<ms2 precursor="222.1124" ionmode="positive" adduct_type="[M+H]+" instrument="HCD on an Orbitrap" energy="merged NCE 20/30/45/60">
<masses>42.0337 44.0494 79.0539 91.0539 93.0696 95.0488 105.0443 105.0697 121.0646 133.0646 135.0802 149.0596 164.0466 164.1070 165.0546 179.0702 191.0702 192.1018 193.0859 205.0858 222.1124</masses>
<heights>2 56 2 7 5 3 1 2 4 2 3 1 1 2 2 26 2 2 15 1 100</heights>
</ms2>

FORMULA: C12H15NO3
SMILES: COc1c2c(cc3c1OCO3)CCN(C)C2
NAME: Hydrocotarnine
REPORTED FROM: Corydalis ophiocarpa, Corydalis ochotensis, Corydalis heterocarpa
